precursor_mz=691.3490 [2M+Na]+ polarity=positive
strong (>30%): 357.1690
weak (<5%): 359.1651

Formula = C20H22N4O
Precursor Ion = C40H44N8NaO2+
Smiles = c1cccc(N2CCN(C(=O)NC(C)c3ccc(C#N)cc3)CC2)c1
Instrument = Bruker timsTOF Pro 2
Collision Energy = stepped 20/40 eV
Ccs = 273.4
